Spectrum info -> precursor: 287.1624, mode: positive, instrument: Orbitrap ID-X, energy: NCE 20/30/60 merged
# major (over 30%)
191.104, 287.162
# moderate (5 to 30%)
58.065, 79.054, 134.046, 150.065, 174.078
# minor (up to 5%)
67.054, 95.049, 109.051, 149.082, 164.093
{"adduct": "[M+H]+", "neutral_mass": "286.1542", "formula": "C14H18N6O", "fragments": "191.104 C8H11N6+; 174.078 C8H8N5+; 150.065 C5H6N6+; 134.046 C5H4N5+; 79.054 C6H7+", "class": "Nucleosides, nucleotides, and analogues > Nucleoside and nucleotide analogues > Cyclopentyl nucleosides", "name": "abacavir", "smiles": "C1C(CO)C=CC1n1cnc2c(NC3CC3)nc(N)nc21"}
